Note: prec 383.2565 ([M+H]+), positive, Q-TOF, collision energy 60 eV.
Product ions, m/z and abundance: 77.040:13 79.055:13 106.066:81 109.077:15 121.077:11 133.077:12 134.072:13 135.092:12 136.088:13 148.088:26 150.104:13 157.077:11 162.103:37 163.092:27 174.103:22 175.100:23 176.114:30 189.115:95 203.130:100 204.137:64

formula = C21H30N6O
groups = amide; tertiary amine; aniline nitrogen; pyridine; pyrrolidine; pyrimidine
smiles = n1cc(C)ccc1CN(C)C(=O)c1nc(C)c(C)c(N2CCC(N(C)C)C2)n1
